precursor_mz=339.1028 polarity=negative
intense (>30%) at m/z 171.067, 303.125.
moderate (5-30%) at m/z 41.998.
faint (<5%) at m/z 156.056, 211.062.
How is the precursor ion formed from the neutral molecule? [M+Cl]-
What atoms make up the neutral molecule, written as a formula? C18H16N4O
Assign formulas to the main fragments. 303.125 C18H15N4O-; 171.067 C9H7N4-; 41.998 CNO-
Indicative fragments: 41.998 = cyanate
Which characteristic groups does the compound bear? amide, benzene ring, pyridine, pyrimidine
Putative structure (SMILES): O=C(CCc1ccccc1)Nc1cnc(-c2cccnc2)nc1
Molecule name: 3-PHENYL-N-[2-(PYRIDIN-3-YL)PYRIMIDIN-5-YL]PROPANAMIDE
Which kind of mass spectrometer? Orbitrap ID-X
Which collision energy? NCE 15/20/60 merged
